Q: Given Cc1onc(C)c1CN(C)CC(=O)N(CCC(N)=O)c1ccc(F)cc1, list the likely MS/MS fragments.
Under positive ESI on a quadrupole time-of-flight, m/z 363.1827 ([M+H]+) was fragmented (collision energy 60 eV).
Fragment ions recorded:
- 30-100%: 68.0496 [C4H6N+]	124.0559 [C7H7FN+]	110.0602 [C6H8NO+]
- 5-30%: 166.0666 [C9H9FNO+]
- 0-5%: 97.0453 [C6H6F+]	122.0400 [C7H5FN+]
Ion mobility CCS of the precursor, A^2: 182.1
